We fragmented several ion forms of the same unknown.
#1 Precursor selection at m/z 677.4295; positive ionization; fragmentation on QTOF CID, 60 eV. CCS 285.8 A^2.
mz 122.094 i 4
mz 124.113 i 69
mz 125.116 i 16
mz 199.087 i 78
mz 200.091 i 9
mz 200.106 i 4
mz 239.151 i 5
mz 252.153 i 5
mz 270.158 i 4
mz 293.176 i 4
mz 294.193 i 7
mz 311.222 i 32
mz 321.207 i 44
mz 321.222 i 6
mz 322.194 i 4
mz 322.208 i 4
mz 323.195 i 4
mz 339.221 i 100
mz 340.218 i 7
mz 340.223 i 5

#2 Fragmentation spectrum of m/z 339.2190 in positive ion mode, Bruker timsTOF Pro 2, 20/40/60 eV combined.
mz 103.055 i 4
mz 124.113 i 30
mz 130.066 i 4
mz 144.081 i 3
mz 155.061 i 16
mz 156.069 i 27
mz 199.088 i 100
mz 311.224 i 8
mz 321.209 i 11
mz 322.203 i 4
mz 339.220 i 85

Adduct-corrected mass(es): 338.2111 from 677.4295 as [2M+H]+, 338.2117 from 339.2190 as [M+H]+.
Top-ranked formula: C20H26N4O. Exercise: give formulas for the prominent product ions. from the [M+H]+ precursor, 321.209 C20H25N4+, 199.088 C12H11N2O+, 156.069 C10H8N2+, 155.061 C10H7N2+, 124.113 C8H14N+. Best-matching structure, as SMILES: Cc1ccc(-n2nc(C(=O)NC3CC3C3CCNCC3)cc2C)cc1. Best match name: 5-methyl-1-(4-methylphenyl)-N-[(1R,2S)-2-(piperidin-4-yl)cyclopropyl]-1H-pyrazole-3-carboxamide.
